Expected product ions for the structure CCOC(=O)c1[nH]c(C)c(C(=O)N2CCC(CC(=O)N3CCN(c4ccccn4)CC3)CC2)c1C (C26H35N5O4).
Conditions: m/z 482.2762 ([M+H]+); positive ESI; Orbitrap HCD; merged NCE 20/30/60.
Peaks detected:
82.0649 9 C5H8N+
121.0758 6 C7H9N2+
126.0911 23 C7H12NO+
148.0392 6 C8H6NO2+
164.1181 15 C9H14N3+
166.0497 100 C8H8NO3+
194.0810 73 C10H12NO3+
289.2023 50 C16H25N4O+
315.1815 3 C17H23N4O2+
482.2753 8 C26H36N5O4+
